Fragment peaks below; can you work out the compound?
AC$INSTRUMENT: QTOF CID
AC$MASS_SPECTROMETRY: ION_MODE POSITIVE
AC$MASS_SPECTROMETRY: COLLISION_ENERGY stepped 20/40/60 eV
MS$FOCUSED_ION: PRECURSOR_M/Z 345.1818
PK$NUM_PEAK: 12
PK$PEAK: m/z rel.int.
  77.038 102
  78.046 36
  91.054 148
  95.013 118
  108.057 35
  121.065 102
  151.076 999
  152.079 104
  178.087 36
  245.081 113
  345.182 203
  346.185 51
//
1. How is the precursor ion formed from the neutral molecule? [M+H]+
2. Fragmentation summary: 178.087 C10H12NO2+; 151.076 C9H11O2+; 121.065 C8H9O+; 108.057 C7H8O+; 95.013 C5H3O2+; 91.054 C7H7+; 77.038 C6H5+
3. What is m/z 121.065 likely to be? C8H9O+
4. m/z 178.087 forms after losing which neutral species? C9H13NO2
5. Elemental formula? C19H24N2O4
6. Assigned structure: COc1cc(CNC2CCN(C(=O)c3ccoc3)CC2)cc(OC)c1
